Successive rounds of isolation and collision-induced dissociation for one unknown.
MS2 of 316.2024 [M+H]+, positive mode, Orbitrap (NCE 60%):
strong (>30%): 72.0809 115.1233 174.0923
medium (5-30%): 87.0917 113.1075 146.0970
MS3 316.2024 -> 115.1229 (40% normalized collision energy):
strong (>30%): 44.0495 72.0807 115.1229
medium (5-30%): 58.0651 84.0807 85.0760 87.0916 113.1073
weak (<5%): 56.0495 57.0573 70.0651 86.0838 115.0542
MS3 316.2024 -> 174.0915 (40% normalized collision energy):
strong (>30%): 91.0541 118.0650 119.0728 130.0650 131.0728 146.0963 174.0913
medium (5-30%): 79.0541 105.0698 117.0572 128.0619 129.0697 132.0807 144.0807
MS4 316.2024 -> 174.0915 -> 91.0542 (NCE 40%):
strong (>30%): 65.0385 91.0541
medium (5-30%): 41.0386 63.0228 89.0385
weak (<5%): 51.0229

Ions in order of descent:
C18H26N3O2+ -(C12H11NO2)-> C6H15N2+
C18H26N3O2+ -(C7H14N2O)-> C11H12NO+ -(C4H5NO)-> C7H7+
{"formula": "C18H25N3O2", "smiles": "CCN1CCN(C(=O)Cc2cccc(N3CCCC3=O)c2)CC1"}
